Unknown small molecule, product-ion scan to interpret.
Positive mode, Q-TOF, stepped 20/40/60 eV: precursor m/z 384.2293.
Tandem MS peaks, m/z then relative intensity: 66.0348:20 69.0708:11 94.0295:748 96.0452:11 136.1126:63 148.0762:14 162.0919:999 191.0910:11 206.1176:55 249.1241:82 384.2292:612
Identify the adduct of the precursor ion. [M+H]+
Theoretical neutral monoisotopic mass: 383.2209
From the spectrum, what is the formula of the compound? C22H29N3O3
Groups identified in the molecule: amide, methoxy, aniline nitrogen, benzene ring, pyrrolidine
Structure, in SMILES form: COc1cc(OC)cc(N2CCC(NC(=O)c3cccn3C3CCCC3)C2)c1
